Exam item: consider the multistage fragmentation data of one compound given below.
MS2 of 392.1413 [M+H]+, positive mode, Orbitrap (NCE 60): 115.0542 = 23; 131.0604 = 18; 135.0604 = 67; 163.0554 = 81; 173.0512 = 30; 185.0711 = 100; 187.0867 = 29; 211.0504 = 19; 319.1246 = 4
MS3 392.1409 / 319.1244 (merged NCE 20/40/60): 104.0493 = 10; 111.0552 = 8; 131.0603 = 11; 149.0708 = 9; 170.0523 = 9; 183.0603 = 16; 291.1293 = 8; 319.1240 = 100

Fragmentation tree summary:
C22H19FN3O3+, minus C2H3NO2 gives C20H16FN2O+
Identify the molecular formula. C22H18FN3O3
Enter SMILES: NC(=O)c1cccc(Oc2ccc(NC(=O)C3CC3c3ccc(F)cc3)cn2)c1
